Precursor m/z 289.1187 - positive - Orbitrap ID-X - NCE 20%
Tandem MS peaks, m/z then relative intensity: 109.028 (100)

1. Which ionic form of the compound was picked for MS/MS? [M+H-H2O]+
2. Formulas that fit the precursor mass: C11H14F4N6 (+1.2 ppm), C15H18N2O5 (+1.4 ppm), C10H21F3N2O3S (-1.7 ppm), C12H19FN2O6 (-2.4 ppm), C11H22F3O4P (+3.9 ppm); 23 CHNOPSFCl formulas within 5 ppm
3. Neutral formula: C15H18N2O5
4. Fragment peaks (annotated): 109.028 C6H5O2+
5. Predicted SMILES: Cc1occc1C(=O)NNC(=O)C1C2CCC(C2)C1C(=O)O
6. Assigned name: 3-{[2-(2-methyl-3-furoyl)hydrazino]carbonyl}bicyclo[2.2.1]heptane-2-carboxylic acid
